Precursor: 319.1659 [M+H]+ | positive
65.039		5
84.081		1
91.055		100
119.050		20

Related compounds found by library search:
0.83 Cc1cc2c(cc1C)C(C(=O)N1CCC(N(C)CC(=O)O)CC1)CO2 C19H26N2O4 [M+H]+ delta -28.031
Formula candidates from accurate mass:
C10H22N8O2S (-0.1 ppm), C12H25F3N2O2S (-0.8 ppm), C9H24ClFN6O3 (+1.2 ppm), C10H19F5N6 (-1.6 ppm), C17H22N2O4 (+2.1 ppm); 33 CHNOPSFCl formulas within 10 ppm
MolecularFormula:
C17H22N2O4
Key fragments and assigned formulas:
119.050 C8H7O+, 91.055 C7H7+, 65.039 C5H5+
rdbe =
8
Q: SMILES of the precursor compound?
Cc1ccccc1C(=O)NC1CCN(C(C(=O)O)C(C)C)C1=O
So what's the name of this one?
3-methyl-2-[3-(2-methylbenzamido)-2-oxopyrrolidin-1-yl]butanoic acid
Instrument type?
Bruker timsTOF Pro 2
CE:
60 eV
Collision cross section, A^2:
177.1
